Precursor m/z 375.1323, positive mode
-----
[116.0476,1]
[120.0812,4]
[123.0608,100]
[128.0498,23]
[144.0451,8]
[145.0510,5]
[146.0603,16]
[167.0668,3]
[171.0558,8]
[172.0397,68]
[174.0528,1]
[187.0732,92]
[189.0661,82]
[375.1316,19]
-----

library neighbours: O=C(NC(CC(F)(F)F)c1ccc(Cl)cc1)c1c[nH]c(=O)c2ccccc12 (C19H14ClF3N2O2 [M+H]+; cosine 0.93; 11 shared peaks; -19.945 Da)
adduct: [M+H]+
neutral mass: 374.1242
formula: C20H17F3N2O2
precursor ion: C20H18F3N2O2+
fragments: 189.0661 C10H9N2O2+, 187.0732 C10H10F3+, 172.0397 C10H6NO2+, 146.0603 C9H8NO+, 128.0498 C9H6N+
groups: amide; benzene ring; pyridine; trifluoromethyl
smiles: Cc1ccc(C(CC(F)(F)F)NC(=O)c2c[nH]c(=O)c3ccccc23)cc1
instrument: Bruker timsTOF Pro 2
collision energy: 40 eV
ccs: 189.8
